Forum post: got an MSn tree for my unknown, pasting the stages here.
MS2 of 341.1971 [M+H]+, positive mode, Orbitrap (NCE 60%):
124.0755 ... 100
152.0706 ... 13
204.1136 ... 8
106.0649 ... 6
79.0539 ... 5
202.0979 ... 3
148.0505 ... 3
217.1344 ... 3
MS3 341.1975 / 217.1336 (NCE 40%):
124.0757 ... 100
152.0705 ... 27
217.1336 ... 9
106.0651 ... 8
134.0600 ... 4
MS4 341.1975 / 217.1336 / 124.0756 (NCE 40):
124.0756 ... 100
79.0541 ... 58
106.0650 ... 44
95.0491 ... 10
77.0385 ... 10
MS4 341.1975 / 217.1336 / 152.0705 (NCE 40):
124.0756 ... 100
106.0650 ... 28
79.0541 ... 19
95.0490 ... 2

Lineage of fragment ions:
C19H25N4O2+, minus C6H8N2O gives C13H17N2O+
{"formula": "C19H24N4O2", "smiles": "Cc1cnc(C(=O)N2CCCCC2c2nnc(C3CCC3)o2)c(C)c1"}
